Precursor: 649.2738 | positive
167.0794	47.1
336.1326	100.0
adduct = [2M+Na]+
neutral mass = 313.1426
formula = C17H19N3O3
fragments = 336.1326 C17H19N3NaO3+, 167.0794 C6H12N2NaO2+
smiles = COC1CC(C(N)=O)N(C(=O)c2ccc(-c3ccccc3)[nH]2)C1
instrument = Bruker timsTOF Pro 2
collision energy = 40 eV
ccs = 240.5
